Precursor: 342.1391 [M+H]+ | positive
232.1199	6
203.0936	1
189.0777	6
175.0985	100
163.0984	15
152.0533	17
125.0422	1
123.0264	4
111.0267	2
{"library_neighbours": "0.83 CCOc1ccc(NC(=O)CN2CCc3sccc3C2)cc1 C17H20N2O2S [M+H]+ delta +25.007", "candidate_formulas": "C17H19N5OS (+2.3 ppm), C16H24ClN3OS (-3.0 ppm), C16H23NO5S (+6.2 ppm), C11H24ClN5O3S (+8.8 ppm), C7H20F4N7O2P (-10.0 ppm); 55 CHNOPSFCl formulas within 10 ppm", "formula": "C17H19N5OS", "fragments": "232.1199 C11H14N5O+; 189.0777 C9H9N4O+; 175.0985 C9H11N4+; 163.0984 C8H11N4+; 152.0533 C8H10NS+; 123.0264 C7H7S+", "groups": "amide; tertiary amine; pyridine; thiophene; pyrazole", "smiles": "Cc1nn(C)c2ncc(NC(=O)CN3CCc4sccc4C3)cc12", "instrument": "Bruker timsTOF Pro 2", "collision_energy": "40 eV", "ccs": "187.3"}
